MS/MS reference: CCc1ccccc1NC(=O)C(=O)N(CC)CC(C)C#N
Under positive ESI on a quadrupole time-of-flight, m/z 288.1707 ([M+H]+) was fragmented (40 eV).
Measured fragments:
68.0494 23 "C4H6N+", 77.0383 4 "C6H5+", 79.0541 4 "C6H7+", 84.0443 22 "C4H6NO+", 93.0700 2 "C7H9+", 94.0652 5 "C6H8N+", 103.0544 11 "C8H7+", 105.0698 7 "C8H9+", 106.0654 7 "C7H8N+", 111.0555 100 "C5H7N2O+", 118.0651 11 "C8H8N+", 120.0809 53 "C8H10N+", 122.0964 5 "C8H12N+", 130.0656 61 "C9H8N+", 139.0874 4 "C7H11N2O+", 148.0759 14 "C9H10NO+"
CCS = 165.7
